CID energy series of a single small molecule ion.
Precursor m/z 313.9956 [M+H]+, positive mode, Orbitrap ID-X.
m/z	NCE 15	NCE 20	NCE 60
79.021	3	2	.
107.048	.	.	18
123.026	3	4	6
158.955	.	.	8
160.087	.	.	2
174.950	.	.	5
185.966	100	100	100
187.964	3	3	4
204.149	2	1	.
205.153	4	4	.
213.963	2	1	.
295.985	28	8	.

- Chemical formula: C11H12BrN3OS
- SMILES: OC(CCNc1ncc(Br)cn1)c1ccsc1
